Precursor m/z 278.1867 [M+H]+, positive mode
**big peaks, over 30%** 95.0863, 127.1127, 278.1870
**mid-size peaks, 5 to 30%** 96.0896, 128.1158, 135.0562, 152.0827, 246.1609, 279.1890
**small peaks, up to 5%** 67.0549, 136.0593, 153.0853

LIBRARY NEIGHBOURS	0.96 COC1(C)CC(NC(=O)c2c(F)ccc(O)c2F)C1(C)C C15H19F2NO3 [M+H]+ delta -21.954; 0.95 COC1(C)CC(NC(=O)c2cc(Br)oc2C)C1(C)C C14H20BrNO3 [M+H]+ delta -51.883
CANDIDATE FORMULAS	C8H23N9S (-1.0 ppm), C15H23N3O2 (+1.4 ppm), C10H24ClN7 (+4.5 ppm), C14H28ClNO2 (-5.2 ppm), C8H20FN9O (+7.0 ppm); 7 CHNOPSFCl formulas within 10 ppm
FORMULA	C15H23N3O2
FRAGMENTS	246.1609 C14H20N3O+, 152.0827 C7H10N3O+, 135.0562 C7H7N2O+, 127.1127 C8H15O+, 95.0863 C7H11+, 67.0549 C5H7+
NEUTRAL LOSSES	CH4O (methanol) to 246.1609
NAME	N-(3-methoxy-2,2,3-trimethylcyclobutyl)-1H,4H,5H,6H-cyclopenta[c]pyrazole-3-carboxamide
SMILES	COC1(C)CC(NC(=O)c2n[nH]c3c2CCC3)C1(C)C
INSTRUMENT	Bruker timsTOF Pro 2
COLLISION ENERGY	20 eV
CCS	169.4
